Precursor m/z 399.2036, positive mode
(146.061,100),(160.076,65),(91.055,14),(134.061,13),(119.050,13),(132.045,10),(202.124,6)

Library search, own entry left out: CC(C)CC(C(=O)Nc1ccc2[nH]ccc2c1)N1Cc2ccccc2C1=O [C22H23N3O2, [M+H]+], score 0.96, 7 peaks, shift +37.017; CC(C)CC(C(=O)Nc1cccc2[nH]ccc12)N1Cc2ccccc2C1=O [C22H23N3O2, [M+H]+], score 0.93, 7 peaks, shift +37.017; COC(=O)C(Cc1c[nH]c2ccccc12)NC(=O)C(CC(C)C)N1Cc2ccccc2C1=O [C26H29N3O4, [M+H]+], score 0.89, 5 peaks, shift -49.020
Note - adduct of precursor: [M+H]+
Monoisotopic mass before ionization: 398.1954
Formulas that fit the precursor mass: C21H26N4O4 (+2.3 ppm), C18H30ClF3N2O2 (+3.8 ppm), C20H30O8 (+5.7 ppm), C18H27F5N2O2 (-7.4 ppm), C19H31F4O2P (-8.7 ppm); 89 CHNOPSFCl formulas within 10 ppm
Molecular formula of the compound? C21H26N4O4
What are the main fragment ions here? 160.076 C10H10NO+; 146.061 C9H8NO+; 134.061 C8H8NO+; 119.050 C8H7O+; 91.055 C7H7+
Key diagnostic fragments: 91.055 = benzyl/tropylium
What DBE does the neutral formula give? 11
Resolved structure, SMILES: CC(C)CC(C(=O)N1CCCC2(C1)NC(=O)NC2=O)N1Cc2ccccc2C1=O
MS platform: Bruker timsTOF Pro 2
Which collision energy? 60 eV
Collision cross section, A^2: 194.8
